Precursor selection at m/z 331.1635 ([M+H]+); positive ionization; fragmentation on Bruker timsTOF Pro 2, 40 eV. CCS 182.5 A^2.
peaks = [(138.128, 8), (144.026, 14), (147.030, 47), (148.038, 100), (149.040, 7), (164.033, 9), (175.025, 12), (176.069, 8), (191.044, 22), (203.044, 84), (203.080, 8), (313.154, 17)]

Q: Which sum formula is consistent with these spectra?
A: C16H21F3N2O2
Q: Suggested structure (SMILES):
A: CC(O)(CNC(=O)c1ccncc1C(F)(F)F)C1CCCCC1
